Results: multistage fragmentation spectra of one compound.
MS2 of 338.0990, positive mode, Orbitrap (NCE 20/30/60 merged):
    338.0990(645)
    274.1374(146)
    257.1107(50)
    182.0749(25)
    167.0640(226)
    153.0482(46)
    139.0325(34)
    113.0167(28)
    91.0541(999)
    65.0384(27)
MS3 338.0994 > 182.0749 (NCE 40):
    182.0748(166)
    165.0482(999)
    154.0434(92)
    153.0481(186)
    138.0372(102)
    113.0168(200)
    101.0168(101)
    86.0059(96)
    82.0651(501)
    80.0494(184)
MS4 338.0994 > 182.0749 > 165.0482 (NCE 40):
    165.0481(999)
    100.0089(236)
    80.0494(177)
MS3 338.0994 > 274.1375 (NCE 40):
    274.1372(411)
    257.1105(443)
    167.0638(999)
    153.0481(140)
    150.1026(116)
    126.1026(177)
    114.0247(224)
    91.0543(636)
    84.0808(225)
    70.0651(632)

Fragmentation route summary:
C15H20N3O2S2+ -(C7H8O2S)-> C8H12N3S+ -(H3N)-> C8H9N2S+
- Determine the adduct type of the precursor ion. [M+H]+
- Which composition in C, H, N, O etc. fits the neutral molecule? C15H19N3O2S2
- Assigned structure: O=S(=O)(Cc1ccccc1)NCC1CCCN1c1nccs1
